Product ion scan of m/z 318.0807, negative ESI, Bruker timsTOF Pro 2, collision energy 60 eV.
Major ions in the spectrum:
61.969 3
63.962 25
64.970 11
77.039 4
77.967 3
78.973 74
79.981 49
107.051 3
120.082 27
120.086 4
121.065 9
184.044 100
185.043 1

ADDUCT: [M-H-H2O]-
FRAGMENTS: 184.044 C8H10NO2S-, 120.082 C8H10N-, 107.051 C7H7O-, 77.039 C6H5-, 64.970 HO2S-, 63.962 O2S-
FORMULA: C16H19NO5S
RDBE: 8
SMILES: CS(=O)(=O)Cc1ccccc1CNC(=O)C1(C(=O)O)CC=CC1
